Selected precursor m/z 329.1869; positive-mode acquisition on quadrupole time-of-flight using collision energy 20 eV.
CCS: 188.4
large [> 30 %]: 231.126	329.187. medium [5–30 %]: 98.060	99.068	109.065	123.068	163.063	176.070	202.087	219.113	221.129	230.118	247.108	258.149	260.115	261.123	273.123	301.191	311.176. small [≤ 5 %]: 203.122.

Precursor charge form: [M+H]+
Calc. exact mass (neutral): 328.1787
Formula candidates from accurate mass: C12H30ClN4O2P (+0.4 ppm), C19H24N2O3 (+2.8 ppm), C9H22F2N8O3 (+4.1 ppm), C11H28N4O5S (+4.8 ppm), C16H28N2O3S (-7.4 ppm); 37 CHNOPSFCl formulas within 10 ppm
Molecular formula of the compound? C19H24N2O3
Fragment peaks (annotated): 231.126 C14H17NO2+; 219.113 C12H15N2O2+; 99.068 C5H9NO+
Elucidated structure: Cc1cc(OC2CCN(C)C2=O)ccc1NC(=O)C1CC1C1CC1
